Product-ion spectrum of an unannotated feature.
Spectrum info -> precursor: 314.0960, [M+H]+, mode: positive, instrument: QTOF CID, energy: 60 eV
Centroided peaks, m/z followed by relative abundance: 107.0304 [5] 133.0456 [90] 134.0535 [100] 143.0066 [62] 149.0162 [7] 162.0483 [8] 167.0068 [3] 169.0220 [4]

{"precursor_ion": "C15H18ClFNO3+", "formula": "C15H17ClFNO3", "rdbe": "7", "smiles": "CC(C)(CNC(=O)C1CC1c1c(F)cccc1Cl)C(=O)O", "name": "3-{[2-(2-chloro-6-fluorophenyl)cyclopropyl]formamido}-2,2-dimethylpropanoic acid"}
